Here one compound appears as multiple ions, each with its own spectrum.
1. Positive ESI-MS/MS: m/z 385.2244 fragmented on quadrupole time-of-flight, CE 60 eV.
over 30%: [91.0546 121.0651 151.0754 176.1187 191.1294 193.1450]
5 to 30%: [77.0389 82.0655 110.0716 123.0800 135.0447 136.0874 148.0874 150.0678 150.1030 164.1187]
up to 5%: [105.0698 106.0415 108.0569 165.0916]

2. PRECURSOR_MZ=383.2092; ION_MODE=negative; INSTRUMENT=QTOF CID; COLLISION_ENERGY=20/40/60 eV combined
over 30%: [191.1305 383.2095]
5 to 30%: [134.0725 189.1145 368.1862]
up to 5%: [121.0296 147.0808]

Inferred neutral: 384.2171 from 385.2244 as [M+H]+; 384.2165 from 383.2092 as [M-H]-
Q: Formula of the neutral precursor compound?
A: C21H28N4O3
Q: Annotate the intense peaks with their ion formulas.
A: from the [M-H]- precursor, 368.1862 C20H24N4O3-; 191.1305 C10H15N4-; 189.1145 C10H13N4-; 134.0725 C7H8N3-; 121.0296 C7H5O2-
Q: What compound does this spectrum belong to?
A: 1-[4-(5-cyclopropyl-1H-1,2,4-triazol-3-yl)piperidin-1-yl]-3-(2,5-dimethoxyphenyl)propan-1-one
Q: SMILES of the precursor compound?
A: COc1ccc(OC)c(CCC(=O)N2CCC(c3n[nH]c(C4CC4)n3)CC2)c1
